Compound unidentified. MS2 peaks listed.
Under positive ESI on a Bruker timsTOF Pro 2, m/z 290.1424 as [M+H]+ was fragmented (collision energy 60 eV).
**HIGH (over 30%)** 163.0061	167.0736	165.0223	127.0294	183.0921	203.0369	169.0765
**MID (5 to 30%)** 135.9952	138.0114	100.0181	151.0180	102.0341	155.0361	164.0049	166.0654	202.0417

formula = C16H20ClN3
smiles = N#Cc1cccc(Cl)c1N1CCC(N2CCCC2)CC1
